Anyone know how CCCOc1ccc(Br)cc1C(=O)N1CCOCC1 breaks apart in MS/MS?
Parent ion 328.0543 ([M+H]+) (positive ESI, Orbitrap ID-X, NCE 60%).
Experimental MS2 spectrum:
ms2 <- data.frame(mz_values = c(45.033, 88.075, 118.041, 134.072, 142.949, 184.959, 198.939, 222.975),
  intensity_values = c(16.1, 15.9, 24.4, 18.6, 15.3, 45.4, 100.0, 7.0),
  annotation = c("C2H5O+", "C4H10NO+", NA, "C9H10O+", "C5H4Br+", "C7H6BrO+", "C7H4BrO2+", "C10H8BrO+"))
